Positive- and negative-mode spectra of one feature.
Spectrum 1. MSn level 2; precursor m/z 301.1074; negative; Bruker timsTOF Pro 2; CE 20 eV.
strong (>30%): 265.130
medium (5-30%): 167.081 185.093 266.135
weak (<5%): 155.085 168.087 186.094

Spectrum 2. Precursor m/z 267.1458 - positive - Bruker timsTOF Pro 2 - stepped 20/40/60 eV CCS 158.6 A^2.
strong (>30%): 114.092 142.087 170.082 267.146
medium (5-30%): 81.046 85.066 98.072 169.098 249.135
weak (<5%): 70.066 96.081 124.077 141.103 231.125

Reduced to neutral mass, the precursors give 266.1380 from 301.1074 as [M+Cl]-; 266.1385 from 267.1458 as [M+H]+.
{"formula": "C12H18N4O3", "fragments": "from the [M+H]+ precursor, 170.082 C8H12NO3+, 169.098 C8H13N2O2+, 142.087 C7H12NO2+, 114.092 C6H12NO+, 98.072 C4H8N3+", "smiles": "C(=O)(CN1CCCCC(O)C1=O)NCc1ncc[nH]1", "name": "2-(3-hydroxy-2-oxoazepan-1-yl)-N-[(1H-imidazol-2-yl)methyl]acetamide"}
